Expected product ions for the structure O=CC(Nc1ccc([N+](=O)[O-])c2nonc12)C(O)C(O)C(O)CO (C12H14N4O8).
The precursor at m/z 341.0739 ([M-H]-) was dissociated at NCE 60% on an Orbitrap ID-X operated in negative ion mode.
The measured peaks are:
> 30 %: 146.0355 [C7H4N3O-], 116.0250 [C6H2N3-], 45.9930 [NO2-], 119.0246 [C6H3N2O-]
5–30 %: 176.0336 [C7H4N4O2-], 162.0306, 128.0249 [C7H2N3-], 158.0356 [C8H4N3O-], 103.0298 [C6H3N2-], 91.0297 [C5H3N2-], 136.0147 [C5H2N3O2-], 129.0327 [C7H3N3-]
